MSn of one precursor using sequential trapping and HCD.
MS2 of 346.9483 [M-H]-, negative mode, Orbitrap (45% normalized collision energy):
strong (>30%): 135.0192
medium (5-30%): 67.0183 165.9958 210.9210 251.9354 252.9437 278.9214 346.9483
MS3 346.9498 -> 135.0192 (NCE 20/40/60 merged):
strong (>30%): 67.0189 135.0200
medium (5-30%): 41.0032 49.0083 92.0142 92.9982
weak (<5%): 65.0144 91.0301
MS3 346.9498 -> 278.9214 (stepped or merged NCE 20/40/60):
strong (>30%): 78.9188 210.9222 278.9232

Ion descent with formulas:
C14H8BrN2O2S- -(C4H4O)-> C10H4BrN2OS-
1. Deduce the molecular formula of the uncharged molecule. C14H9BrN2O2S
2. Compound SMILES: n1c(-c2ccc(Br)cc2)csc1NC(=O)c1ccco1
3. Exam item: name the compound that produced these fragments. N-[4-(4-bromophenyl)-1,3-thiazol-2-yl]-2-furamide
